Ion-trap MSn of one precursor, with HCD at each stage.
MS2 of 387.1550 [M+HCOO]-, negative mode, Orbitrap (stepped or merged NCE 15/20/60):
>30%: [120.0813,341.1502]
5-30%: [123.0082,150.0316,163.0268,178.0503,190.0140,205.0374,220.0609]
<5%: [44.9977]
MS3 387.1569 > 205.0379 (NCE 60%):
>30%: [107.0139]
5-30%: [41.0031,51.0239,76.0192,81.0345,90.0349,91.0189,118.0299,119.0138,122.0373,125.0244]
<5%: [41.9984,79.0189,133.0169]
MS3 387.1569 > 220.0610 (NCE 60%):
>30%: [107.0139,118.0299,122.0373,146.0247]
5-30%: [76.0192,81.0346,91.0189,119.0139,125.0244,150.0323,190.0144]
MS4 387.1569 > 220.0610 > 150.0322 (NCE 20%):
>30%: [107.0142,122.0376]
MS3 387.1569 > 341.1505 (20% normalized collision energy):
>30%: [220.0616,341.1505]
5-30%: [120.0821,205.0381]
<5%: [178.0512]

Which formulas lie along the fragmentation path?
C20H23N2O6- -(C10H16NO2)-> C10H7NO4-
C20H23N2O6- -(C9H13NO2)-> C11H10NO4- -(C3H4NO)-> C8H6O3-
C20H23N2O6- -(CH2O2)-> C19H21N2O4-
Q: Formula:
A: C19H22N2O4
Q: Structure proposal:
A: COc1ccc(C(=O)NCC(=O)Nc2cc(C)cc(C)c2)cc1OC
